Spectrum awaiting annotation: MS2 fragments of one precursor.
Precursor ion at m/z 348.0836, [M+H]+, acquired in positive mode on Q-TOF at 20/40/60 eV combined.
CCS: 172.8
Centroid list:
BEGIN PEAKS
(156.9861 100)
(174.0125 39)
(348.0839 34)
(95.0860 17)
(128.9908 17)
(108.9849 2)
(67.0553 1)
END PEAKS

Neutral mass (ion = [M+H]+): 348.0836 - 1.0073 = 347.0763 Da.
Of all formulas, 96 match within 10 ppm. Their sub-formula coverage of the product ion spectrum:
C16H17N3O2S2 +0.3 ppm, 100%
C14H11F2N7S -0.4 ppm, 100%
C15H17Cl2F2N3 -1.3 ppm, 100%
C15H19ClFNO3S +1.4 ppm, 100%
C15H19ClFNO3S and C16H17N3O2S2 tie on the fragments. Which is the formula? C15H19ClFNO3S (+1.4 ppm, RDBE 6).
Assign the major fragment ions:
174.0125 C7H6ClFNO+, loss of C8H14O2S
156.9861 C7H3ClFO+, loss of C8H17NO2S
128.9908 C6H3ClF+, loss of C9H17NO3S
95.0860 C7H11+, loss of C8H9ClFNO3S
The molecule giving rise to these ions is CS(=O)(=O)CC1CCC(NC(=O)c2ccc(F)cc2Cl)CC1 (C15H19ClFNO3S).
